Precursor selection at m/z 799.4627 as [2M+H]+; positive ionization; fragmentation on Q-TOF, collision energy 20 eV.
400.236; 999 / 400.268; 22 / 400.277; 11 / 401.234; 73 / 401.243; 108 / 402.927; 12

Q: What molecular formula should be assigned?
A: C21H29N5O3
Q: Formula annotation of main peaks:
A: 400.236 C21H30N5O3+
